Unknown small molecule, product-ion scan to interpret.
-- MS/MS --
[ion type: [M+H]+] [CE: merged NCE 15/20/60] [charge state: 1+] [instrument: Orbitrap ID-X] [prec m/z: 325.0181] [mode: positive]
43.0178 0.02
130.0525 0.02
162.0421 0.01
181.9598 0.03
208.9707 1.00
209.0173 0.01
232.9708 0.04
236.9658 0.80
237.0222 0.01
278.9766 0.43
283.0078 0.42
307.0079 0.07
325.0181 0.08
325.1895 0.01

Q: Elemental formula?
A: C13H13BrN2O3
Q: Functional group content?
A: ester, amide, benzene ring, indole, aryl bromide
Q: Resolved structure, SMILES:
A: [nH]1c(C(=O)OCC)c(NC(C)=O)c2cc(Br)ccc12
Q: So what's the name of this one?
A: ethyl 3-(acetylamino)-5-bromo-1H-indole-2-carboxylate
